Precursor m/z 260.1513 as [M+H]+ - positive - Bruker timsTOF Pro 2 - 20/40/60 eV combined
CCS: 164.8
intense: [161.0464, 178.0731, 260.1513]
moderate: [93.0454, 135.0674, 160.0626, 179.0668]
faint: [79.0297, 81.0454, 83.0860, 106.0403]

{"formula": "C13H17N5O", "smiles": "c1(C(=O)NCC2CCCC2)nc2nccc(C)n2n1"}
